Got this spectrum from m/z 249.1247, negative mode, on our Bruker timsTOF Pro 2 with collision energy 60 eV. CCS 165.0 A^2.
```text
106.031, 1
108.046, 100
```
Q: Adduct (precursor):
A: [M-H]-
Q: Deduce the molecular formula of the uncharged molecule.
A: C13H18N2O3
Q: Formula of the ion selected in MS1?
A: C13H17N2O3-
Q: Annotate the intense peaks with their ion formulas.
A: 108.046 C6H6NO-
Q: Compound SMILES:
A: Cc1cc(O)nc(C(=O)NC2CC(O)C2(C)C)c1
